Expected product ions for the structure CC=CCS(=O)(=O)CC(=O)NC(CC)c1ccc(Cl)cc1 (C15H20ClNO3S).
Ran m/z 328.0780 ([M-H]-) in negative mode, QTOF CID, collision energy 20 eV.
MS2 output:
mass/charge,Int.
63.9626,42
64.9705,16
77.9782,7
78.9858,63
133.0332,100
194.0397,3
208.0535,25
210.0694,16
264.1160,67
273.0230,50
328.0775,39
